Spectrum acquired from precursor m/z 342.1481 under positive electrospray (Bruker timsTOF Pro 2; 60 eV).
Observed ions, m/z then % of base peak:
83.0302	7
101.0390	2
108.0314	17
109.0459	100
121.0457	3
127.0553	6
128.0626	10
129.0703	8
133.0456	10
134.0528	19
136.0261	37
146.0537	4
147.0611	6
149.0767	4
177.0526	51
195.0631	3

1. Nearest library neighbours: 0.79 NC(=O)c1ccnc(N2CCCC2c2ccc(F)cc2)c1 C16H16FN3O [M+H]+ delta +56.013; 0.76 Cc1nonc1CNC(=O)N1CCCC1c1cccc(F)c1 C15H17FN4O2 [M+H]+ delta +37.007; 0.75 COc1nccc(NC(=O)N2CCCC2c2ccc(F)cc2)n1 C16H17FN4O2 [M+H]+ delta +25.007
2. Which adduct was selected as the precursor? [M+H]+
3. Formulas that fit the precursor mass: C13H25FNO6P (+1.4 ppm), C16H16FN7O (+2.3 ppm), C11H25ClN5O3P (+7.2 ppm), C15H23F4NOS (-8.3 ppm); 53 CHNOPSFCl formulas within 10 ppm
4. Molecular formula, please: C16H16FN7O
5. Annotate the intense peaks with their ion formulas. 177.0526 C6H5N6O+, 134.0528 C9H7F+, 133.0456 C9H6F+, 129.0703 C10H9+, 109.0459 C7H6F+
6. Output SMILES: Cc1nc(C(=O)N2CCCC2c2cccc(F)c2)nn1-c1nnc[nH]1
